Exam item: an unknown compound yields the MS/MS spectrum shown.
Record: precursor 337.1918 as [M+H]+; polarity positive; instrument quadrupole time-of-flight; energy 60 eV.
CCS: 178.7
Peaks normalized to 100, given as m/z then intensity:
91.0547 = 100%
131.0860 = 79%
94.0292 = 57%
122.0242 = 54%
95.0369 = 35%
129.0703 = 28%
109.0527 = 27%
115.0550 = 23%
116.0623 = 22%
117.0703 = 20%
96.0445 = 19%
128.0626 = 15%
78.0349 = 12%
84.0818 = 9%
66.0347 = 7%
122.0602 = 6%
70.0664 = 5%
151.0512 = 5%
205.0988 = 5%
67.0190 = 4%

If [M+H]+ is correct, the neutral compound is 337.1918 - 1.0073 = 336.1845 Da.
Mass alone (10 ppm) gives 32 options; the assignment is C21H24N2O2, error +2.2 ppm, RDBE 11.
Formulas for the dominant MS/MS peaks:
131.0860 C10H11+, loss of C11H14N2O2
129.0703 C10H9+, loss of C11H16N2O2
122.0242 C6H4NO2+, loss of C15H21N
109.0527 C6H7NO+, loss of C15H18NO
95.0369 C5H5NO+, loss of C16H20NO
94.0292 C5H4NO+, loss of C16H21NO
91.0547 C7H7+, loss of C14H18N2O2; benzyl/tropylium
Substructure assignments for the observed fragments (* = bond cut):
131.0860 *C1CCCc2ccccc21
129.0703 *C1CCCc2ccccc21
122.0242 *C(=O)c1cc[nH]c(=O)c1
109.0527 *CC1CCCN1C(*)=O
Our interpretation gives 4-{2-[(1,2,3,4-tetrahydronaphthalen-1-yl)methyl]pyrrolidine-1-carbonyl}-1,2-dihydropyridin-2-one (C21H24N2O2): C1(CC2CCCN2C(=O)c2cc[nH]c(=O)c2)CCCc2ccccc21
This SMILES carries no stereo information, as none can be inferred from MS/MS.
